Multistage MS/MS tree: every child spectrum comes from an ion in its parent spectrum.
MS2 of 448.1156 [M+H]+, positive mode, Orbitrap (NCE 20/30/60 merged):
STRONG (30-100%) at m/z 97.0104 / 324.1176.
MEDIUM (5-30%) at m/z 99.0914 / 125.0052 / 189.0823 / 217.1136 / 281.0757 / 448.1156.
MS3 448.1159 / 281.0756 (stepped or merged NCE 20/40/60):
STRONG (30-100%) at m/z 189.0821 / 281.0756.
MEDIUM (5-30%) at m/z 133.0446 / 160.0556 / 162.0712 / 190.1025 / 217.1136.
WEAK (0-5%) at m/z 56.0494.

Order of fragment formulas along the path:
C21H23FN3O3S2+, minus C8H9NOS gives C13H14FN2O2S+
{"formula": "C21H22FN3O3S2", "smiles": "CC1=C(c2ccc(F)cc2)S(=O)(=O)N=C1N1CCCN(C(=O)Cc2ccsc2)CC1", "name": "1-{4-[5-(4-FLUOROPHENYL)-4-METHYL-1,1-DIOXIDO-3-ISOTHIAZOLYL]-1,4-DIAZEPAN-1-YL}-2-(3-THIENYL)ETHANONE"}
